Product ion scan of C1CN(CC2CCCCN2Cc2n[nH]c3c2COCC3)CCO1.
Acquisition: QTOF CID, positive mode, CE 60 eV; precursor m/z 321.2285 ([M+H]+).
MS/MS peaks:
107.0614|1.00 <C6H7N2+>; 137.0723|0.96 <C7H9N2O+>; 110.0608|0.28 <C6H8NO+>; 98.0970|0.28 <C6H12N+>; 97.0526|0.04; 80.0502|0.03 <C5H6N+>
